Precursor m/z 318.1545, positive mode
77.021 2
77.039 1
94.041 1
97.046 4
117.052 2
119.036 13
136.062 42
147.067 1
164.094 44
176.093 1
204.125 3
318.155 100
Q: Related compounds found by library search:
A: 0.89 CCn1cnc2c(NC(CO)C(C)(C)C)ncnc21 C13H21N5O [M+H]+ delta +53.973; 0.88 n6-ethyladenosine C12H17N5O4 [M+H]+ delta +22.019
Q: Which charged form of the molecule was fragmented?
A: [M+H]+
Q: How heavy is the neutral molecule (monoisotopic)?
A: 317.1463
Q: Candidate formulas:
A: C9H24ClN5O5 (+2.0 ppm), C13H18F3N5O (+2.8 ppm), C13H21F2N5S (-4.3 ppm), C11H24FNO8 (-4.3 ppm); 31 CHNOPSFCl formulas within 10 ppm
Q: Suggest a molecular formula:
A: C13H18F3N5O
Q: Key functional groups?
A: alcohol; imidazole; pyrimidine; trifluoromethyl
Q: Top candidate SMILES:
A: CCn1cnc2c(NC(C(C)C)C(O)C(F)(F)F)ncnc21
Q: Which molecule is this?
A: (2S,3S)-3-[(9-ethyl-9H-purin-6-yl)amino]-1,1,1-trifluoro-4-methylpentan-2-ol
Q: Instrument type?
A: Bruker timsTOF Pro 2
Q: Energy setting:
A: stepped 20/40/60 eV
Q: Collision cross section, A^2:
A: 167.3
